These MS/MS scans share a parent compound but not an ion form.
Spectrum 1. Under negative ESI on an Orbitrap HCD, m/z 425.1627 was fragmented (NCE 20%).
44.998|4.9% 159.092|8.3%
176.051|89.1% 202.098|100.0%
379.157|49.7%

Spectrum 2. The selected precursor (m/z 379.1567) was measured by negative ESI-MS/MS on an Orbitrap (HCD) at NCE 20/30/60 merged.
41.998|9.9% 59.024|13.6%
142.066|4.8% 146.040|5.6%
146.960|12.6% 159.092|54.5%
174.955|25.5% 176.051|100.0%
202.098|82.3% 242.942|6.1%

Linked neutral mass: 380.1645 from 425.1627 as [M+HCOO]-; 380.1640 from 379.1567 as [M-H]-
Q: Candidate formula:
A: C21H21FN4O2
Q: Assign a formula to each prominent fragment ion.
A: from the [M-H]- precursor, 202.098 C11H12N3O-, 159.092 C10H11N2-, 146.040 C9H5FN-, 59.024 CH3N2O-, 41.998 CNO-
Q: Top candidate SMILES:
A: O=C(NCCc1c[nH]c2ccccc12)NC1CC(=O)N(c2ccc(F)cc2)C1
